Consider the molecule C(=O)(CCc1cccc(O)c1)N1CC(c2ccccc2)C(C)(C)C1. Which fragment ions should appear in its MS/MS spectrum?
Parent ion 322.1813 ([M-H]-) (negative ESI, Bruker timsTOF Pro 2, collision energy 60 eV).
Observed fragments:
93.0341; 0.03 = C6H5O-
106.0427; 0.82 = C7H6O-
118.0647; 0.05 = C8H8N-
119.0499; 1.00 = C8H7O-
121.0651; 0.05 = C8H9O-
129.0338; 0.08 = C9H5O-
130.0423; 0.02 = C9H6O-
133.0661; 0.06 = C9H9O-
147.0450; 0.27 = C9H7O2-
176.0715; 0.06 = C10H10NO2-
